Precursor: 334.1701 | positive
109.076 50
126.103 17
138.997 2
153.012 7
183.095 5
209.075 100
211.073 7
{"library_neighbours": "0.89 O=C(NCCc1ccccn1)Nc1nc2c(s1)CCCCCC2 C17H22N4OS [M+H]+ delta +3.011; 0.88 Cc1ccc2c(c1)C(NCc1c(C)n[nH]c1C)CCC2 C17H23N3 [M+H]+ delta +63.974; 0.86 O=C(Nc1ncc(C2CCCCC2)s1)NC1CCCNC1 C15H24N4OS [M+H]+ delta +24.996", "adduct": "[M+H]+", "formula": "C16H23N5OS", "fragments": "209.075 C10H13N2OS+; 183.095 C9H15N2S+; 153.012 C6H5N2OS+; 126.103 C6H12N3+; 109.076 C6H9N2+", "groups": "urea, pyrazole, thiazole", "name": "3-(6-ethyl-4,5,6,7-tetrahydro-1,3-benzothiazol-2-yl)-1-[2-(1-methyl-1H-pyrazol-3-yl)ethyl]urea", "smiles": "CCC1CCc2nc(NC(=O)NCCc3ccn(C)n3)sc2C1", "instrument": "Bruker timsTOF Pro 2", "collision_energy": "40 eV", "ccs": "183.4"}
